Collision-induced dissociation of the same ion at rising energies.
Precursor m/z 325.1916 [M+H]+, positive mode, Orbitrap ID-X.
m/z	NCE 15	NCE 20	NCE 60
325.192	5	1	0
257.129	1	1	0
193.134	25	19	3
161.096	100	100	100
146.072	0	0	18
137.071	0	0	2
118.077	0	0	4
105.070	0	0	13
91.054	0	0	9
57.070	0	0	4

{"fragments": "193.134 C11H17N2O+, 161.096 C11H13O+, 146.072 C10H10O+, 105.070 C8H9+", "formula": "C20H24N2O2", "smiles": "CC(C)(C)c1ccc(C(=O)NNC(=O)CCc2ccccc2)cc1", "name": "4-tert-butyl-N'-(3-phenylpropanoyl)benzohydrazide"}
